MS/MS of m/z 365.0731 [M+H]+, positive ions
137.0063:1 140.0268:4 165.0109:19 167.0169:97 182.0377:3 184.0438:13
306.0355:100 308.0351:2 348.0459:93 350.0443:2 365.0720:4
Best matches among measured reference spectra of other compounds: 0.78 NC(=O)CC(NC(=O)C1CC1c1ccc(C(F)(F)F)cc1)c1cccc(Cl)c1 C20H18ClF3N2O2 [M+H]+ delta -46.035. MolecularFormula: C17H17ClN2O3S. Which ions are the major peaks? 348.0459 C17H15ClNO3S+, 306.0355 C15H13ClNO2S+, 184.0438 C8H10NO2S+, 167.0169 C8H7O2S+, 165.0109 C9H6ClO+. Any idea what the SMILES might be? NC(=O)CC(NC(=O)c1cc2c(s1)CCOC2)c1cccc(Cl)c1. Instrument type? Bruker timsTOF Pro 2. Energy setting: 20 eV. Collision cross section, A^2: 190.0.
